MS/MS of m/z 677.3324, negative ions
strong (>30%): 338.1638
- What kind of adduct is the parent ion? [2M-H]-
- Which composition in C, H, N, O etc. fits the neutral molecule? C18H21N5O2
- Which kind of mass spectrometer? Bruker timsTOF Pro 2
- CE: stepped 20/40/60 eV
- Collision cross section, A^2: 251.8
